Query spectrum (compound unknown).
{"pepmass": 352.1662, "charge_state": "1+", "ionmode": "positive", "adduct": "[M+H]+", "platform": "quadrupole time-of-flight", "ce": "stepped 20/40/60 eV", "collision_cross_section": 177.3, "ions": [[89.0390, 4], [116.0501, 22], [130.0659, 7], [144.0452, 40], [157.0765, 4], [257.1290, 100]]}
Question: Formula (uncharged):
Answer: C20H21N3O3
Question: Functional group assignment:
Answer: amide, methoxy, nitrile, benzene ring, pyridine, pyrrolidine
Question: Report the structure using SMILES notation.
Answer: COC1CC(COc2cccnc2)N(C(=O)c2cccc(CC#N)c2)C1
Question: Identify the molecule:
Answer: 2-{3-[(2S,4R)-4-methoxy-2-[(pyridin-3-yloxy)methyl]pyrrolidine-1-carbonyl]phenyl}acetonitrile
